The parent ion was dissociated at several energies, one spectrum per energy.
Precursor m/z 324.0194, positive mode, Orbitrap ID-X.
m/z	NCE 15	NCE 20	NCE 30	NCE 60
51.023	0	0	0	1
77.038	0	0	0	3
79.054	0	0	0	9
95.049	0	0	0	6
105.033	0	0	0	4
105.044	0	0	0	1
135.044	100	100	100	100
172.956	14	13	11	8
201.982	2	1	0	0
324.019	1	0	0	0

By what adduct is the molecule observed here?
[M+H]+
Empirical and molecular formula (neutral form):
C15H11Cl2NO3
Compound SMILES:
O=C(NCc1ccc2c(c1)OCO2)c1c(Cl)cccc1Cl
Which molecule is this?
Alda-1
